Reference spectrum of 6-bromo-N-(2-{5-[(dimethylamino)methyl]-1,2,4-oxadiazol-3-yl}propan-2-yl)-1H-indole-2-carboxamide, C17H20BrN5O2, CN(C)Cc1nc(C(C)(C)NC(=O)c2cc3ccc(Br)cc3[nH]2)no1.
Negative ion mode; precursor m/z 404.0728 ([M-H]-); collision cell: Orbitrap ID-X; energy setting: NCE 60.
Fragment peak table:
{40.006, 2}
{41.014, 4}
{41.998, 4}
{56.001, 3}
{68.001, 23}
{78.918, 14}
{82.017, 3}
{126.067, 100}
{193.960, 7}
{301.008, 3}
